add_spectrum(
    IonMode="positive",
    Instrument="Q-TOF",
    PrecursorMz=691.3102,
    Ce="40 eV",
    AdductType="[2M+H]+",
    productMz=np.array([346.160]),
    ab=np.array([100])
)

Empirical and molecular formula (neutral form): C18H23N3O2S
